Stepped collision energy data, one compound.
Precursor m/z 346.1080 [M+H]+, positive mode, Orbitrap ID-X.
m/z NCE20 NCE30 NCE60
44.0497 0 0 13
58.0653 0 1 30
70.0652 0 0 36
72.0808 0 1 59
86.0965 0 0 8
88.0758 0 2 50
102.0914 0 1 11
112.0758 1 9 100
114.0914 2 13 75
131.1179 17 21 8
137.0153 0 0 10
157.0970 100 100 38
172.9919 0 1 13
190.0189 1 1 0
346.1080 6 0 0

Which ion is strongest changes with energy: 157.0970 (C7H13N2O2+) at the low end, 112.0758 (C6H10NO+) at the high end.
Question: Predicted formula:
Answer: C15H21Cl2N3O2
Question: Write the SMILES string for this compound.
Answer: CN1CCOC(CNC(=O)NCCc2cc(Cl)cc(Cl)c2)C1
